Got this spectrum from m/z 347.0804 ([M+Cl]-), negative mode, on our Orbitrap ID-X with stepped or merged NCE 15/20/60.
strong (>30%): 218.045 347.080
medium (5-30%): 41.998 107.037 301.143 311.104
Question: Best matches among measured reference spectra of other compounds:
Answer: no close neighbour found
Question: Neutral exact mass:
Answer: 312.1110
Question: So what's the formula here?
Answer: C17H16N2O4
Question: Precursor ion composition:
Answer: C17H16ClN2O4-
Question: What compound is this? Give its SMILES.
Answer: N(C(=O)NCC(O)c1ccc(-c2ccco2)o1)c1ccccc1
